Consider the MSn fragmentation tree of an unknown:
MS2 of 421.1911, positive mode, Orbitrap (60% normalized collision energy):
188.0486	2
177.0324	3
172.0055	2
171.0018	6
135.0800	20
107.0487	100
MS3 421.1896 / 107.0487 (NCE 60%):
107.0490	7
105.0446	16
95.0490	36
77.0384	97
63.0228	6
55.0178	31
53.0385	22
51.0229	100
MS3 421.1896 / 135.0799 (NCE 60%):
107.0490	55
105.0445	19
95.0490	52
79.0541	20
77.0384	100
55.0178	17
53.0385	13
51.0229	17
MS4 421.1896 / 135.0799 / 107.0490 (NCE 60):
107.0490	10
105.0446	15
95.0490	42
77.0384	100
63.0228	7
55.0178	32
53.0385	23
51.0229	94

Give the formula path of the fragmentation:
C20H29N4O4S+, minus C13H22N4O3S gives C7H7O+
C20H29N4O4S+, minus C11H18N4O3S gives C9H11O+, minus C2H4 gives C7H7O+
adduct: [M+H]+
formula: C20H28N4O4S
smiles: c1cc(OCC)ccc1CNC(=O)C1CCN(S(=O)(=O)c2cn(CC)cn2)CC1
name: N-[(4-ETHOXYPHENYL)METHYL]-1-[(1-ETHYL-1H-IMIDAZOL-4-YL)SULFONYL]PIPERIDINE-4-CARBOXAMIDE
